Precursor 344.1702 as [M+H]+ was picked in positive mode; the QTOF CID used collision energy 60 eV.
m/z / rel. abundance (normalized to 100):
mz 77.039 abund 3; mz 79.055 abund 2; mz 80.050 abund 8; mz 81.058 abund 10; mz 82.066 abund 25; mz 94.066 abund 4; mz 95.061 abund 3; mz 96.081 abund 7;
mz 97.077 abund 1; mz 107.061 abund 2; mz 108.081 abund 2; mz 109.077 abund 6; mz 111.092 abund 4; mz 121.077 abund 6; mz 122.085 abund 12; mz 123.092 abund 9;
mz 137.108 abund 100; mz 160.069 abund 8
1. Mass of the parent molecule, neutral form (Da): 343.1620
2. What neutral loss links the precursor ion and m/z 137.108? C7H8F3N3O
3. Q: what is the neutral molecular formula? C15H20F3N5O
4. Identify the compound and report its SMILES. Cc1nn(C)c(C)c1C(C)C(=O)Nc1c(C)c(C(F)(F)F)nn1C
